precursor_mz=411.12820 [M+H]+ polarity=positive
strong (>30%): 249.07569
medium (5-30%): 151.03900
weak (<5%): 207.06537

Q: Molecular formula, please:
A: C19H22O10
Q: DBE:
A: 9
Q: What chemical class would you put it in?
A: Organic oxygen compounds > Organooxygen compounds > Carbohydrates and carbohydrate conjugates
Q: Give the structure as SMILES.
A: COc1cc(-c2c(C)cc(O)cc2OC2OC(CO)C(O)C(O)C2O)oc(=O)c1
Q: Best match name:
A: Aloenin
Q: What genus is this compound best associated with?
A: Aloe
Q: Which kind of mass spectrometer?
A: Orbitrap ID-X
Q: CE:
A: NCE 30
